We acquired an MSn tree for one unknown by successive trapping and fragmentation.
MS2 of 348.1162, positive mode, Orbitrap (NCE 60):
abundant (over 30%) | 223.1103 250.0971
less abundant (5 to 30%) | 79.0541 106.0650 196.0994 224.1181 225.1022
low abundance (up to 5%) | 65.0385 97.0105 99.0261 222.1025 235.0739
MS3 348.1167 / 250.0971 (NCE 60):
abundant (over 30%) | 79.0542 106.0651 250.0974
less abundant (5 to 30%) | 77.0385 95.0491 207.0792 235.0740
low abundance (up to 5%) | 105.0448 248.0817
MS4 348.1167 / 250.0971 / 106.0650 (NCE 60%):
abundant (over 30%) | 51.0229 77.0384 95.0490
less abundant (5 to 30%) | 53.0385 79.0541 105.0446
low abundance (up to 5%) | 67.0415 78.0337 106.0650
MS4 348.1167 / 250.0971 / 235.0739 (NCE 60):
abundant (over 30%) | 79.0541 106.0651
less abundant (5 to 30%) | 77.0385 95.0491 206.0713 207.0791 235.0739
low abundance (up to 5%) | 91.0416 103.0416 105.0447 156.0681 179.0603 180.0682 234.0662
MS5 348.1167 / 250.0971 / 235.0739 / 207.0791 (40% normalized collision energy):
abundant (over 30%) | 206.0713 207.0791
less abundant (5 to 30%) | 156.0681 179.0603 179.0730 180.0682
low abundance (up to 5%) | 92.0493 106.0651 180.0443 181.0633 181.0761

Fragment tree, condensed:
C20H18N3OS+, minus C5H6S gives C15H12N3O+, minus C8H4N2O gives C7H8N+
C20H18N3OS+, minus C5H6S gives C15H12N3O+, minus CH3 gives C14H9N3O+, minus CO gives C13H9N3+
Adduct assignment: [M+H]+
Candidate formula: C20H17N3OS
Structure, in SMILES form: Cc1ccc2nc(-c3ccc(NC(=O)Cc4cccs4)cc3)[nH]c2c1
